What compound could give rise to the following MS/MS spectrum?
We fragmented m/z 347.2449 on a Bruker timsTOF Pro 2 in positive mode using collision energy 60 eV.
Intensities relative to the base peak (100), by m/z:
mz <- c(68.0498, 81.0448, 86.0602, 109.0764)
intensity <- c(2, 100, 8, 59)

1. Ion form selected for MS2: [M+H]+
2. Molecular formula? C19H30N4O2
3. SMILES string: C=C(C)C1OCCC1C(=O)N1CCCN(Cc2cnn(CC)c2)CC1
